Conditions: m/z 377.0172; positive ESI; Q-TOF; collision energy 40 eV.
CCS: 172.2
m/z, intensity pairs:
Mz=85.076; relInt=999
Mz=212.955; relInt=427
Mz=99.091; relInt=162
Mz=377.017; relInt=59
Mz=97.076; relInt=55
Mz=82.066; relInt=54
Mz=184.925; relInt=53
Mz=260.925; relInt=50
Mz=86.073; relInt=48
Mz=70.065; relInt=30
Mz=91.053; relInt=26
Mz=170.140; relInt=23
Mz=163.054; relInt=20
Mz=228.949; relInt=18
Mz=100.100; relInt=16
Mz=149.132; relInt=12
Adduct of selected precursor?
[M+H]+
What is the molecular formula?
C13H17BrN2O4S
Identify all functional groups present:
secondary amine; sulfonamide; benzene ring; piperazine; aryl bromide
Common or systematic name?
1-[(7-bromo-2,3-dihydro-1,4-benzodioxin-6-yl)sulfonyl]-3-methylpiperazine
Tentative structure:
CC1CN(S(=O)(=O)c2cc3c(cc2Br)OCCO3)CCN1
